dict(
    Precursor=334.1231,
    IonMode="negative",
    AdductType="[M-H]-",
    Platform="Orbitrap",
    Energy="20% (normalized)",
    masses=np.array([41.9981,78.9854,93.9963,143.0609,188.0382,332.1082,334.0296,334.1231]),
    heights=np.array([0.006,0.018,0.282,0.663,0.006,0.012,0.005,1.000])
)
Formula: C16H21N3O3S
Fragments: 143.0609 C9H7N2-; 93.9963 CH4NO2S-
Smiles: C1C(Cn2ccnc2-c2ccccc2)CC(NS(C)(=O)=O)C1O
